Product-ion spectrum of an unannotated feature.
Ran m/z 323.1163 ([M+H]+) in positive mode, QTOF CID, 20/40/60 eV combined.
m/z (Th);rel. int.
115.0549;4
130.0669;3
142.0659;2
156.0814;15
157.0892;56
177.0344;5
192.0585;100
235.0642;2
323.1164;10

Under [M+H]+, neutral M equals 323.1163 - 1.0073 = 322.1090 Da.
formula_candidates=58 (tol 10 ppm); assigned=C16H19ClN2O3; error=+1.9 ppm; rdbe=8
So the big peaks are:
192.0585 C11H11ClN+, loss of C5H9NO3
157.0892 C11H11N+, loss of C5H9ClNO3
156.0814 C11H10N+, loss of C5H10ClNO3
130.0669 C9H8N+, loss of C7H12ClNO3; indolylmethyl (quinolinium)
115.0549 C9H7+, loss of C7H13ClN2O3
Annotation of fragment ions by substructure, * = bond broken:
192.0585 *CCc1cn(C)c2cc(Cl)ccc12
157.0892 *CCc1cn(C)c2cc(*)ccc12
156.0814 *CCc1cn(C)c2cc(*)ccc12
130.0669 *c1ccc2c(*)cn(C)c2c1
Match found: C16H19ClN2O3 / Cn1cc(CCNC(=O)C2(O)CCOC2)c2ccc(Cl)cc21
